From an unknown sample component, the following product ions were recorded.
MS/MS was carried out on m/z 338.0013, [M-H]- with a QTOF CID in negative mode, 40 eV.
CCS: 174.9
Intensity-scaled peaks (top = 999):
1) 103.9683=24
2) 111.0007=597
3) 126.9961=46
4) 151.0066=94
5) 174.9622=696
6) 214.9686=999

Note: [M-H]- assumed; M = 338.0013 + 1.0073 = 339.0086 Da.
109 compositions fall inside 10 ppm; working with C13H10ClN3O4S (+1.5 ppm; RDBE 10).
Breaking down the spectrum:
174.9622 C6H4ClO2S-, loss of C7H5N3O2
111.0007 C6H4Cl-, loss of C7H5N3O4S
These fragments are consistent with 4-chloro-N-[5-(2-methylfuran-3-yl)-1,3,4-oxadiazol-2-yl]benzene-1-sulfonamide, C13H10ClN3O4S (c1(Cl)ccc(S(=O)(=O)Nc2nnc(-c3ccoc3C)o2)cc1).
